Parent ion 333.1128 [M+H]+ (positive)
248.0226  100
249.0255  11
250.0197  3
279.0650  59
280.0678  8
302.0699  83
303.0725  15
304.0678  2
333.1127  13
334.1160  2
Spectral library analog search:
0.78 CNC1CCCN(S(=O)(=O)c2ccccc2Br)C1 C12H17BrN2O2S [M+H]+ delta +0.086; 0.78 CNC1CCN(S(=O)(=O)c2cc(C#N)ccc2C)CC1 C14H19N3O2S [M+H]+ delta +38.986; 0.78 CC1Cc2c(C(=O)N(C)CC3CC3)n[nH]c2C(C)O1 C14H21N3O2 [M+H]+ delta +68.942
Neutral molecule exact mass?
332.1040
Anyone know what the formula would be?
C16H17ClN4O2
Fragment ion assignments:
302.0699 C15H13ClN3O2+; 279.0650 C12H12ClN4O2+; 248.0226 C11H7ClN3O2+
Which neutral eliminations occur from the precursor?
CH5N (methylamine) to 302.0699
Which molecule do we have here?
N-[4-chloro-3-(methylcarbamoyl)phenyl]-1-(cyclopropylmethyl)-1H-pyrazole-4-carboxamide
SMILES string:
CNC(=O)c1cc(NC(=O)c2cnn(CC3CC3)c2)ccc1Cl
MS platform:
Bruker timsTOF Pro 2
Which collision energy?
20 eV
